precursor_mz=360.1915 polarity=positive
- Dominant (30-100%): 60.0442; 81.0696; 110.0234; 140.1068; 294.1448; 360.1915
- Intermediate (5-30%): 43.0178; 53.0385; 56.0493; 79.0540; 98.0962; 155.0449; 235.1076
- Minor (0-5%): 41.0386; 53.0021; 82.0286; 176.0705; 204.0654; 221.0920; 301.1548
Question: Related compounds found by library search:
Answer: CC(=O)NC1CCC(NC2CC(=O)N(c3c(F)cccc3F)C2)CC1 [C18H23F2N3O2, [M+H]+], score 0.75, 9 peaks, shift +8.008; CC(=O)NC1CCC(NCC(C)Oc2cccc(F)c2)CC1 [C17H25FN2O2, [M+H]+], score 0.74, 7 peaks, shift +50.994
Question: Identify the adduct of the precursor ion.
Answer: [M+H]+
Question: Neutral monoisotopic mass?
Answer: 359.1845
Question: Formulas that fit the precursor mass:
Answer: C19H25N3O4 (-0.8 ppm), C15H29F3NO3P (+1.4 ppm), C14H26ClN7O2 (+1.6 ppm), C15H32F2NO2PS (-4.8 ppm); 25 CHNOPSFCl formulas within 5 ppm
Question: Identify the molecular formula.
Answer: C19H25N3O4
Question: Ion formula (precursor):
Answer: C19H26N3O4+
Question: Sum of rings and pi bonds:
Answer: 9
Question: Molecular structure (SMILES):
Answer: C(C)(=O)NC1CCC(NC(=O)CN2C(=O)C3C4C=CC(C4)C3C2=O)CC1
Question: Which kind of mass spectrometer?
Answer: Orbitrap ID-X, MSn scans merged into one pseudo-MS2
Question: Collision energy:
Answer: stepped or merged NCE 15/20/40/60
